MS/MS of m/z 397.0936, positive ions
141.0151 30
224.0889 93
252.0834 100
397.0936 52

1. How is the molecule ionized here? [M+H]+
2. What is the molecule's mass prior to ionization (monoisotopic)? 396.0852
3. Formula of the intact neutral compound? C19H16ClF3N2O2
4. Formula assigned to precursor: C19H17ClF3N2O2+
5. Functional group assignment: amide; benzene ring; piperidine; aryl fluoride; aryl chloride
6. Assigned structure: O=C(Nc1ccc(F)cc1Cl)C1CCN(C(=O)c2ccc(F)cc2F)CC1
7. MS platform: Bruker timsTOF Pro 2
8. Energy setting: 20 eV
9. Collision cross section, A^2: 188.4
